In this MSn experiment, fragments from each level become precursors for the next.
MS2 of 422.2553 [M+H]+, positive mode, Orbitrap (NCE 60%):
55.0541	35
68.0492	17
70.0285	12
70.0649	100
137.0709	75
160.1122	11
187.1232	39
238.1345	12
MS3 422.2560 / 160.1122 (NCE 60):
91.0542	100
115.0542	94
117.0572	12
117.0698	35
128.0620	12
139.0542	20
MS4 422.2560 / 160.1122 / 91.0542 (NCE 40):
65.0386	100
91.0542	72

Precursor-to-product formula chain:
C24H32N5O2+, minus C13H18N4O2 gives C11H14N+, minus C4H7N gives C7H7+
1. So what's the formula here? C24H31N5O2
2. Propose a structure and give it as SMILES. C1CC(c2ccccc2)CN(c2nc(C(=O)NCC3CC3)cc(N3CCC(O)C3)n2)C1
